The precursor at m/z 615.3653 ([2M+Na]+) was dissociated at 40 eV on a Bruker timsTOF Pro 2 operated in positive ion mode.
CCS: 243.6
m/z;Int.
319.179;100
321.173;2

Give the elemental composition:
C19H24N2O
Which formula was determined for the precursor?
C38H48N4NaO2+
Assign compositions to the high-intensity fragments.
319.179 C19H24N2NaO+
